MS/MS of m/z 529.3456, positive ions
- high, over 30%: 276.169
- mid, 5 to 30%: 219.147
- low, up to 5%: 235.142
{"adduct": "[2M+Na]+", "neutral_mass": "253.1790", "formula": "C13H23N3O2", "precursor_ion": "C26H46N6NaO4+", "fragments": "276.169 C13H23N3NaO2+", "groups": "amide", "smiles": "CCCCN(CCCC)C(=O)Cc1nonc1C", "instrument": "Bruker timsTOF Pro 2", "collision_energy": "stepped 20/40/60 eV", "ccs": "239.3"}
